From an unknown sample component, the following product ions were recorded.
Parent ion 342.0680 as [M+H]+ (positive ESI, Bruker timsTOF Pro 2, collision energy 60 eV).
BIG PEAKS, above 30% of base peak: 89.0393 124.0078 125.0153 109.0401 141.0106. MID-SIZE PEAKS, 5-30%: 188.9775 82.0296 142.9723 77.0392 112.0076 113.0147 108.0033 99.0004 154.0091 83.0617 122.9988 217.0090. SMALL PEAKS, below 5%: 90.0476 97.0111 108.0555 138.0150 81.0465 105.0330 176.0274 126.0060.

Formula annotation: C14H16ClN3O3S. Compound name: N-{[3-chloro-5-(ethanesulfonyl)phenyl]methyl}-1-methyl-1H-pyrazole-4-carboxamide. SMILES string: Clc1cc(CNC(=O)c2cnn(C)c2)cc(S(=O)(=O)CC)c1.
